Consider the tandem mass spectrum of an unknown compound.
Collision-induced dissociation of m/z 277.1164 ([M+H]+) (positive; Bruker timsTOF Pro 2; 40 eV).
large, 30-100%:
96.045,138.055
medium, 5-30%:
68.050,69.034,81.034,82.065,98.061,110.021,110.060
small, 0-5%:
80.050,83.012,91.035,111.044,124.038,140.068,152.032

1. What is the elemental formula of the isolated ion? C12H16F3N2O2+
2. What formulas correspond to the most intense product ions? 138.055 C7H8NO2+; 110.060 C6H8NO+; 96.045 C5H6NO+; 69.034 C4H5O+; 68.050 C4H6N+
3. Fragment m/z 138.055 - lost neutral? C5H8F3N
4. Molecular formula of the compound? C12H15F3N2O2
5. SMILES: CCc1noc(C)c1C(=O)N(CC(F)(F)F)C1CC1
